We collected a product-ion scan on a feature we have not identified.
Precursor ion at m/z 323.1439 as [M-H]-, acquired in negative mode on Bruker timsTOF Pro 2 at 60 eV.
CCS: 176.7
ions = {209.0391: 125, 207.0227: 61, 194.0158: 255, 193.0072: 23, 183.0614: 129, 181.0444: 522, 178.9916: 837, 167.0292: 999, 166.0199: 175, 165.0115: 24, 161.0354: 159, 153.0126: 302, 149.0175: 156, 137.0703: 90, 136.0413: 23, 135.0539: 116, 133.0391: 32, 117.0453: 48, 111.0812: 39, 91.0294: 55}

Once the [M-H]- adduct is accounted for, M = 323.1439 + 1.0073 = 324.1512 Da.
Only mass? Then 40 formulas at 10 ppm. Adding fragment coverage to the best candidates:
C16H24N2O3S +1.3 ppm, 97%
C14H29O4PS -3.8 ppm, 85%
C12H20N8OS +9.6 ppm, 100%
Coverage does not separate C16H24N2O3S from C12H20N8OS; the formula is C16H24N2O3S (+1.3 ppm, RDBE 6).
Given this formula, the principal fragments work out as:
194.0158 C8H6N2O2S-, loss of C8H17O
181.0444 C8H9N2OS-, loss of C8H14O2
167.0292 C7H7N2OS-, loss of C9H16O2
166.0199 C7H6N2OS-, loss of C9H17O2
161.0354 C8H5N2O2-, loss of C8H18OS
153.0126 C6H5N2OS-, loss of C10H18O2
149.0175 C7H5N2S-, loss of C9H18O3
Fragment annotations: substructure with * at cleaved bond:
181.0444 *CCc1c(C)nc(SC)[nH]c1=O
167.0292 *Cc1c(C)nc(SC)[nH]c1=O
161.0354 *C(=O)CCc1c(C)nc(*)[nH]c1=O
153.0126 *c1c(C)nc(SC)[nH]c1=O
Compound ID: cycloheptyl 3-[4-methyl-2-(methylsulfanyl)-6-oxo-1,6-dihydropyrimidin-5-yl]propanoate; molecular formula C16H24N2O3S; SMILES CSc1nc(C)c(CCC(=O)OC2CCCCCC2)c(=O)[nH]1
